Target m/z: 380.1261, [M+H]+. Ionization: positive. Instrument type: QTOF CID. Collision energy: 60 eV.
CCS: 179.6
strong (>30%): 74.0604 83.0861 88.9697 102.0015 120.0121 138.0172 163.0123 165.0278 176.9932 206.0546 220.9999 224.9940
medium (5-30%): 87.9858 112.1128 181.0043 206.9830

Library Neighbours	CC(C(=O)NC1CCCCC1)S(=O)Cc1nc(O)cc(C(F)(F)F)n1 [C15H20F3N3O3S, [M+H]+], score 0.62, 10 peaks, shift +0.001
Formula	C15H20F3N3O3S
Fragments	224.9940 C6H4F3N2O2S+, 165.0278 C5H4F3N2O+, 120.0121 C3H6NO2S+, 83.0861 C6H11+, 74.0604 C3H8NO+
Smiles	CN(C(=O)CS(=O)Cc1nc(O)cc(C(F)(F)F)n1)C1CCCCC1
